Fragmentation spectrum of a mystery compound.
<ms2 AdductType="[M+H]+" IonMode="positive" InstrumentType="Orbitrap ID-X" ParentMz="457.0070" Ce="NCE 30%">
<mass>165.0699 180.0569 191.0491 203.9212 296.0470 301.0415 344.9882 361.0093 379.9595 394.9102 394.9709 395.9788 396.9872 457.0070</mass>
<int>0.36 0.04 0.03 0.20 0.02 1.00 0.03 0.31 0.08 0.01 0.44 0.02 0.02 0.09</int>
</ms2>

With [M+H]+ as the ion type, we get M = 457.0070 - 1.0073 = 455.9997.
Elemental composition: C17H15BrClFN4O3, -0.6 ppm, RDBE 11.
How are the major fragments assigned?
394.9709 C15H10BrClFN4O+, loss of C2H6O2
379.9595 C15H9BrClFN3O+, loss of C2H7NO2
361.0093 C15H11BrFN4O+, loss of C2H5ClO2
203.9212 C6H4BrClN+, loss of C11H12FN3O3
180.0569 C8H7FN3O+, loss of C9H9BrClNO2
Substructures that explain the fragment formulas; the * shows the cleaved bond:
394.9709 *NC(=O)c1cc2c(ncn2C)c(F)c1Nc1ccc(Br)cc1Cl
379.9595 *C(=O)c1cc2c(ncn2C)c(F)c1Nc1ccc(Br)cc1Cl
361.0093 *NC(=O)c1cc2c(ncn2C)c(F)c1Nc1ccc(Br)cc1*
203.9212 *Nc1ccc(Br)cc1Cl
The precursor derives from Selumetinib (C17H15BrClFN4O3), SMILES Cn1cnc2c(F)c(Nc3ccc(Br)cc3Cl)c(C(=O)NOCCO)cc21.
Structural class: Benzimidazoles
